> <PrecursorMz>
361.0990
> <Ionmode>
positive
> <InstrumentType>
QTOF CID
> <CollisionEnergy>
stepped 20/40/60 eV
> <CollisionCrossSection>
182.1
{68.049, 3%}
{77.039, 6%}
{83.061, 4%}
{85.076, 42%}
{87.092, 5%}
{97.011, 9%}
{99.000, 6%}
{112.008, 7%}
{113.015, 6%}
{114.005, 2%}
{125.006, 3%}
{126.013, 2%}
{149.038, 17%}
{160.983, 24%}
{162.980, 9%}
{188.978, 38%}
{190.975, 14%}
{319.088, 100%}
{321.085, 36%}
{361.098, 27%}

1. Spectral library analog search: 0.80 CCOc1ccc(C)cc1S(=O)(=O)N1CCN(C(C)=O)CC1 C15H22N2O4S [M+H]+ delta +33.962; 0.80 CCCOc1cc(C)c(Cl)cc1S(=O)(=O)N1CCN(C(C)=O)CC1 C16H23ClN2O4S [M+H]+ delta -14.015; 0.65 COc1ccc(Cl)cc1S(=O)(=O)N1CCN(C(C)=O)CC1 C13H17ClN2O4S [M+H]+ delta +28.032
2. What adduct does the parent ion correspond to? [M+H]+
3. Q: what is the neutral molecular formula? C15H21ClN2O4S
4. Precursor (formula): C15H22ClN2O4S+
5. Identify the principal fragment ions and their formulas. 319.088 C13H20ClN2O3S+; 188.978 C7H6ClO2S+; 160.983 C6H6ClOS+; 113.015 C6H6Cl+; 87.092 C4H11N2+; 85.076 C4H9N2+; 83.061 C4H7N2+; 77.039 C6H5+
6. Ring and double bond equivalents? 6
7. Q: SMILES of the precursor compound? CCOc1cc(C)c(Cl)cc1S(=O)(=O)N1CCN(C(C)=O)CC1
